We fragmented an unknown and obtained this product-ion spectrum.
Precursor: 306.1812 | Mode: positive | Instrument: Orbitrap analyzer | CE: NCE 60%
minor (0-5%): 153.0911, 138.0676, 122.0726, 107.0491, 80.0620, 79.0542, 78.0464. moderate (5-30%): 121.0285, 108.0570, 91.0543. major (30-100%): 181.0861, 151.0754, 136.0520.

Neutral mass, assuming [M+H]+: 306.1812 - 1.0073 = 305.1739 Da.
5 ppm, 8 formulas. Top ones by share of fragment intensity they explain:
C16H23N3O3 -0.1 ppm, 100%
C9H23N9OS -2.3 ppm, 100%
C10H24N7O2P +3.3 ppm, 78%
Fragment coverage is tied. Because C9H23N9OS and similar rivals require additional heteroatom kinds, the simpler C16H23N3O3 is chosen (-0.1 ppm; RDBE 7).
Major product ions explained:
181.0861 C10H13O3+, loss of C6H11N3
151.0754 C9H11O2+, loss of C7H13N3O
136.0520 C8H8O2+, loss of C8H16N3O
108.0570 C7H8O+, loss of C9H16N3O2
91.0543 C7H7+, loss of C9H17N3O3; benzyl/tropylium
We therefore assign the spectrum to COc1cc(OC)c(OC)cc1CNCCCn1ccnc1, a compound of formula C16H23N3O3.
